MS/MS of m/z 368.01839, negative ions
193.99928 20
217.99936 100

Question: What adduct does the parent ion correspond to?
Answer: [M+Cl]-
Question: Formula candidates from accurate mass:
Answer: C13H11ClF3N3O2 (-0.6 ppm), C11H22Cl2NO2PS (+1.2 ppm), C11H7F4N5O3 (+1.5 ppm), C8H14ClF2N5O3S (+4.8 ppm); 42 CHNOPSFCl formulas within 5 ppm
Question: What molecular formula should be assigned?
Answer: C13H11ClF3N3O2
Question: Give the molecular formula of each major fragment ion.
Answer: 193.99928 C7H4ClF3N-
Question: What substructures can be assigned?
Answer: aniline nitrogen; benzene ring; pyrimidine; trifluoromethyl; aryl chloride
Question: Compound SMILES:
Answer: Cn1c(Nc2ccc(Cl)c(C(F)(F)F)c2)cc(=O)n(C)c1=O
Question: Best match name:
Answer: 6-[4-chloro-3-(trifluoromethyl)anilino]-1,3-dimethyl-2,4(1H,3H)-pyrimidinedione
Question: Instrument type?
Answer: Orbitrap ID-X
Question: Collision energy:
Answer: 60% (normalized)
